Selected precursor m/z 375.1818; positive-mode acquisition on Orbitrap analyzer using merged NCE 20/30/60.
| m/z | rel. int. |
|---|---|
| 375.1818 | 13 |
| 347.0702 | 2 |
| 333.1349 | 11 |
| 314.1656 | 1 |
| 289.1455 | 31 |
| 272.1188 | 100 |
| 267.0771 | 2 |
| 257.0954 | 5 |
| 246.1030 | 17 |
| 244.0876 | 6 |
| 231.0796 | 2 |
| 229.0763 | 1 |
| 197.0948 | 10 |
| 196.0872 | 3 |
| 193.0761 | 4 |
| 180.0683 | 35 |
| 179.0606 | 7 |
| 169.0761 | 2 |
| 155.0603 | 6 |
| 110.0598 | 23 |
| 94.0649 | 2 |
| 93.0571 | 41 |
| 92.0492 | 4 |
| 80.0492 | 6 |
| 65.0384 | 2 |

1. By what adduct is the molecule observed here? [M+H]+
2. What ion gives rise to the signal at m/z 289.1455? C18H17N4+
3. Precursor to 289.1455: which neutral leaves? C4H6O2
4. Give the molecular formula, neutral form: C22H22N4O2
5. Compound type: Organoheterocyclic compounds > Indoles and derivatives > N-alkylindoles
6. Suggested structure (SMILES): CC(C)OC(=O)NC1Cc2c(n(Cc3ccccn3)c3ccc(C#N)cc23)C1
